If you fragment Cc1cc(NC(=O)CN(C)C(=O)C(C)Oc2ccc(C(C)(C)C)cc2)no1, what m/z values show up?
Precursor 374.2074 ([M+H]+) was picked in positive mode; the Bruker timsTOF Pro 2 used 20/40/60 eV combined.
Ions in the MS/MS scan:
276.1599 (100)  220.1701 (5)  220.0972 (14)  196.1082 (8)  192.1023 (32)  177.1278 (90)  170.0926 (8)  159.1168 (6)  133.1015 (12)  127.0624 (12)  126.0551 (15)  125.0709 (8)  121.0646 (6)  105.0698 (17)  99.0552 (8)  98.0601 (5)  91.0542 (13)
